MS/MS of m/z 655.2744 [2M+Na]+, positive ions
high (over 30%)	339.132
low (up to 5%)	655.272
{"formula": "C17H20N2O4", "precursor_ion": "C34H40N4NaO8+", "instrument": "Bruker timsTOF Pro 2", "collision_energy": "stepped 20/40/60 eV", "ccs": "236.3"}
